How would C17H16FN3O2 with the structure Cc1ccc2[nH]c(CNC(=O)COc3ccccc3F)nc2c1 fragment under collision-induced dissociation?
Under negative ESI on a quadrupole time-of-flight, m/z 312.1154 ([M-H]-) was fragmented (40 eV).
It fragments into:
strong (>30%): 111.0252
medium (5-30%): 110.0414 118.0291 120.0454 131.0621 144.0692 145.0769 148.0406 160.0881 207.0937 234.1032
weak (<5%): 91.0192 158.0721 168.0457
Ion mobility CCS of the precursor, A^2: 174.8
